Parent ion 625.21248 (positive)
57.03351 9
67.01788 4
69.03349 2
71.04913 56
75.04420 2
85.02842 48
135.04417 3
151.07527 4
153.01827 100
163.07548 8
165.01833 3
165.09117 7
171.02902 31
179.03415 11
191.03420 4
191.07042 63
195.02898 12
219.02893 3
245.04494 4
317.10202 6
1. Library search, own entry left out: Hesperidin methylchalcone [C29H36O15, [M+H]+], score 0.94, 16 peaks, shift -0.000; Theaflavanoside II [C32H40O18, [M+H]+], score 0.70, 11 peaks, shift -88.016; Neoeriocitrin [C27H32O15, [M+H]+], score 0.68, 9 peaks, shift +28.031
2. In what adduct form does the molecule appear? [M+H]+
3. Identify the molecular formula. C29H36O15
4. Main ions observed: 195.02898 C9H7O5+, 191.07042 C11H11O3+, 179.03415 C9H7O4+, 171.02902 C7H7O5+, 153.01827 C7H5O4+, 85.02842 C4H5O2+, 71.04913 C4H7O+, 57.03351 C3H5O+
5. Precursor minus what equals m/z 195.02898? C20H30O10
6. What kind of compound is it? Phenylpropanoids and polyketides > Flavonoids
7. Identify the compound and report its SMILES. COc1ccc(C2CC(=O)c3c(O)cc(OC4OC(COC5OC(C)C(O)C(O)C5O)C(O)C(O)C4O)cc3O2)cc1OC
8. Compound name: Methyl hesperidin
9. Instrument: Orbitrap ID-X
10. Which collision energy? NCE 60%
